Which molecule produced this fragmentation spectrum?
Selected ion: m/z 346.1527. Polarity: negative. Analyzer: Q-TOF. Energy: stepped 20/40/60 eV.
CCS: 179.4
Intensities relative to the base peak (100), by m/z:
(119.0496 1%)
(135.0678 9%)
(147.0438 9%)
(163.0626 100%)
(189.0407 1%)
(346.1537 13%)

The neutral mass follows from [M-H]- as 346.1527 + 1.0073 = 347.1600 Da.
Elemental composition C16H21N5O4 (+1.8 ppm, RDBE 9), picked from 46 formulas within 10 ppm.
MS2 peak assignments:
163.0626 C7H7N4O-, loss of C9H13NO3
147.0438 C9H7O2-, loss of C7H13N5O2
135.0678 C6H7N4-, loss of C10H13NO4
These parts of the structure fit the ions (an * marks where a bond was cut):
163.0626 *NCc1nc(-c2ccco2)n[nH]1
It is rac-1-{[3-(furan-2-yl)-1H-1,2,4-triazol-5-yl]methyl}-3-[(1R,3R)-3-hydroxy-7-oxaspiro[3.5]nonan-1-yl]urea, C16H21N5O4; SMILES string c1(-c2ccco2)n[nH]c(CNC(=O)NC2CC(O)C23CCOCC3)n1.
